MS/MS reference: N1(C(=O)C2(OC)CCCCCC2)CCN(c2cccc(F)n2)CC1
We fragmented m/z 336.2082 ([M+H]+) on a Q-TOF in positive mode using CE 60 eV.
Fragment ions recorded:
| m/z | rel. int. | ion |
|---|---|---|
| 93.0710 | 148 |  |
| 95.0866 | 999 | C7H11+ |
| 96.0254 | 179 | C5H3FN+ |
| 127.1126 | 220 | C8H15O+ |
| 137.0516 | 52 | C7H6FN2+ |
| 139.0674 | 418 | C7H8FN2+ |
| 165.0834 | 79 | C9H10FN2+ |
| 166.0792 | 67 | C8H9FN3+ |
Ion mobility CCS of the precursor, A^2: 179.6
